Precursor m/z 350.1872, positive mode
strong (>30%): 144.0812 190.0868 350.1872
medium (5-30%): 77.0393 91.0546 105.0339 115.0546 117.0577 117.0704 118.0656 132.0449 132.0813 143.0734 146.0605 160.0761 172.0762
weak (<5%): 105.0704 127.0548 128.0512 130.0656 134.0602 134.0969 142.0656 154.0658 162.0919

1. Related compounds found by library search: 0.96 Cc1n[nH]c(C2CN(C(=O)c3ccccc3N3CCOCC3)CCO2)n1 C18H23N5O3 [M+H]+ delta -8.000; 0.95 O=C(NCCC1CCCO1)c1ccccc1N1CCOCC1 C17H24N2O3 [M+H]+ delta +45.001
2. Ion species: [M+H]+
3. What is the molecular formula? C21H23N3O2
4. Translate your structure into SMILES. O=C(NCCc1c[nH]c2ccccc12)c1ccccc1N1CCOCC1
5. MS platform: Bruker timsTOF Pro 2
6. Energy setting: 20/40/60 eV combined
7. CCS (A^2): 179.1
